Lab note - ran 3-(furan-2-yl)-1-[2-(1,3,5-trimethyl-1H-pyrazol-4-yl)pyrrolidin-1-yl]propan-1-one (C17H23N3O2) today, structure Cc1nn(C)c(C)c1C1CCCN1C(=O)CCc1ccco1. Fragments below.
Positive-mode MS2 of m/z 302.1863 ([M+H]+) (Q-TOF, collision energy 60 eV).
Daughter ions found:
mz,intensity,formula
70.066,999,C4H8N+
81.034,672,C5H5O+
147.092,440,C9H11N2+
123.092,257,C7H11N2+
133.077,216,C8H9N2+
111.092,212,C6H11N2+
137.108,167,C8H13N2+
106.066,167,C7H8N+
